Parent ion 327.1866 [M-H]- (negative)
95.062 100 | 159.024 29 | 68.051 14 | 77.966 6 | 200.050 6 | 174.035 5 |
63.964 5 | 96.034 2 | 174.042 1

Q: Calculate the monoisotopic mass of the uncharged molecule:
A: 328.1933
Q: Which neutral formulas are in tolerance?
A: C12H29FN4O3S (-1.7 ppm), C15H28N4O2S (+1.8 ppm), C17H26F2N2O2 (-7.2 ppm); 25 CHNOPSFCl formulas within 10 ppm
Q: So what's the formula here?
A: C15H28N4O2S
Q: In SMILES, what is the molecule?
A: Cc1cnn(C)c1S(=O)(=O)NC(C)CN1CC(C)CC(C)C1
Q: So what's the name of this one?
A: N-[1-(3,5-dimethylpiperidin-1-yl)propan-2-yl]-1,4-dimethyl-1H-pyrazole-5-sulfonamide
Q: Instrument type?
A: Bruker timsTOF Pro 2
Q: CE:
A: 60 eV
Q: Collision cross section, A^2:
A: 177.7
